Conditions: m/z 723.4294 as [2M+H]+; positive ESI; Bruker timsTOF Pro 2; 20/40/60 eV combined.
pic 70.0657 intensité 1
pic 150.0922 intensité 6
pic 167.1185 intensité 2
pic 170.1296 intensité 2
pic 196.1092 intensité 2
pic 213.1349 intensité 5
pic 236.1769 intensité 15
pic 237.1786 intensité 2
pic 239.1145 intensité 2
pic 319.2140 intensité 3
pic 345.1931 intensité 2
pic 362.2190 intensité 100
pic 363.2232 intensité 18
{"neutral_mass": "361.2114", "formula": "C18H27N5O3", "fragments": "362.2190 C18H28N5O3+; 236.1769 C13H22N3O+; 150.0922 C9H12NO+", "rdbe": "8", "smiles": "C1C(N(C)C(=O)C2(NC(N)=O)CC2)CN1C(=O)c1cc(CC(C)C)c[nH]1"}
